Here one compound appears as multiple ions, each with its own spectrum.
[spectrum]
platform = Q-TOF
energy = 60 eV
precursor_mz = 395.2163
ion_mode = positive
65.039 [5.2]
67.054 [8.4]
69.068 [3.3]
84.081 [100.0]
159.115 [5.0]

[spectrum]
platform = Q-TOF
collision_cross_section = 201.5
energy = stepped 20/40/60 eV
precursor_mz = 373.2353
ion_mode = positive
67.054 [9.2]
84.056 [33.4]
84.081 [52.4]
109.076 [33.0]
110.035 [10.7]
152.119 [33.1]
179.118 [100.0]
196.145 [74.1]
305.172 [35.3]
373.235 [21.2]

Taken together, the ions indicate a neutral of 372.2271 from 395.2163 as [M+Na]+; 372.2280 from 373.2353 as [M+H]+.
- what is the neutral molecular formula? C19H28N6O2
- Which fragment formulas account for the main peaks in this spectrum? from the [M+Na]+ precursor, 84.081 C5H10N+; 67.054 C5H7+; 65.039 C5H5+
- Structure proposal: C1(C(C)n2cc(NC(=O)NC3(c4noc(C(C)C)n4)CCCC3)cn2)CC1
